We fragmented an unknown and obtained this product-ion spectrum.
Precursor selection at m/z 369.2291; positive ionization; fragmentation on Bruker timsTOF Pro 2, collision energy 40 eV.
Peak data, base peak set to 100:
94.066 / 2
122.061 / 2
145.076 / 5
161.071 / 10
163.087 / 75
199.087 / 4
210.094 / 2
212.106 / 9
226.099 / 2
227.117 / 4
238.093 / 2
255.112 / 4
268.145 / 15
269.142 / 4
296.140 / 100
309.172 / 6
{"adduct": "[M+H]+", "formula": "C21H28N4O2", "smiles": "Cc1ncc(C(=O)Nc2ccc(C)c(C(=O)N(C)C(C)C)c2)c(C(C)C)n1"}
